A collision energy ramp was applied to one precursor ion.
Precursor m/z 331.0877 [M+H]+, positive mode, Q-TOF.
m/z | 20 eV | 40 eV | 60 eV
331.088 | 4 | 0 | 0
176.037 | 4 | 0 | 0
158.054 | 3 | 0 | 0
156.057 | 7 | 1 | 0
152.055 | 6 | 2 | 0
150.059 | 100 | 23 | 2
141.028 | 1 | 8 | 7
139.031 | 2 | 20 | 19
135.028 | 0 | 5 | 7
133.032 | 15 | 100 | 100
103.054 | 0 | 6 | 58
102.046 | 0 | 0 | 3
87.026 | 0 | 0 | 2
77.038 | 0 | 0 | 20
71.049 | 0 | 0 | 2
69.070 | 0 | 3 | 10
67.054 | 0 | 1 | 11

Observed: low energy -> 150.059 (C5H12NO2S+) base peak; high energy -> 133.032 (C5H9O2S+) base peak.
Molecular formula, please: C14H19ClN2O3S
Canonical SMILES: O=C(NCCc1cccc(Cl)c1)NCC1CCS(=O)(=O)C1
